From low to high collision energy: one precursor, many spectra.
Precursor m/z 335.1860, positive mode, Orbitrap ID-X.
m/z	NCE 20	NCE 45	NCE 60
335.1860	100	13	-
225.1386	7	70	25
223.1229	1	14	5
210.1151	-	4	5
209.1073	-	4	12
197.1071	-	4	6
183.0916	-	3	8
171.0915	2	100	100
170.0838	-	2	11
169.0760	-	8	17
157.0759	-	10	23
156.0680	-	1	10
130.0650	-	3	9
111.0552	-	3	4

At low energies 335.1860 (C20H23N4O+) dominates the spectrum; 171.0915 (C11H11N2+) does so at high energies.
adduct: [M+H]+
fragments: 225.1386 C15H17N2+, 223.1229 C15H15N2+, 209.1073 C14H13N2+, 171.0915 C11H11N2+, 170.0838 C11H10N2+, 169.0760 C11H9N2+, 157.0759 C10H9N2+, 156.0680 C10H8N2+
formula: C20H22N4O
smiles: Cc1cnc(OCC2CCCN(c3ccnc4ccccc34)C2)nc1
